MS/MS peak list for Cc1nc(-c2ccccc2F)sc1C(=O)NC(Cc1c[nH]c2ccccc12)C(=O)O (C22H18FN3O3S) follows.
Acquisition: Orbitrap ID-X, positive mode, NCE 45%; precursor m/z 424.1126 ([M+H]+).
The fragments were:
378.108 = 5 | 293.040 = 3 | 249.049 = 6 | 237.050 = 4 | 220.023 = 100 | 194.044 = 27 | 193.036 = 4 | 192.028 = 19 | 185.071 = 9 | 159.092 = 4 | 139.001 = 2 | 70.995 = 3
